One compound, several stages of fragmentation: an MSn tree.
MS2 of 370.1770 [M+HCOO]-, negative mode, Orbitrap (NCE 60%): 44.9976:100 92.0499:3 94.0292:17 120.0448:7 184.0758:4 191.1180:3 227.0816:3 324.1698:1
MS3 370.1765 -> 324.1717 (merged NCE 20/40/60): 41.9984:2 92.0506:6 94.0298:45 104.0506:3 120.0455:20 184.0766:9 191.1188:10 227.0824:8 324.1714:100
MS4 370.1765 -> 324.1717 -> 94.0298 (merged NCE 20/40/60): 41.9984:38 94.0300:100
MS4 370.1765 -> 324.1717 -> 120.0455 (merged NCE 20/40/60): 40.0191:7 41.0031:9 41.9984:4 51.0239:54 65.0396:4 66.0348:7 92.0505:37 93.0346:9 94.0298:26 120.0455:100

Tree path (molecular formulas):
C20H24N3O4- -(CH2O2)-> C19H22N3O2- -(C14H18N2O)-> C5H4NO-
C20H24N3O4- -(CH2O2)-> C19H22N3O2- -(C12H16N2O)-> C7H6NO-
- Assigned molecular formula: C19H23N3O2
- Deduced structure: O=C(NCc1ccccc1)c1ccc(=O)n(CCN2CCCC2)c1
- What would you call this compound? N-BENZYL-6-OXO-1-[2-(PYRROLIDIN-1-YL)ETHYL]-1,6-DIHYDROPYRIDINE-3-CARBOXAMIDE
